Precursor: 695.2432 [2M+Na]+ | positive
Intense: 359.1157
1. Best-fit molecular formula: C15H20N4O3S
2. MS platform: Bruker timsTOF Pro 2
3. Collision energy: 40 eV
4. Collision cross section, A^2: 244.2
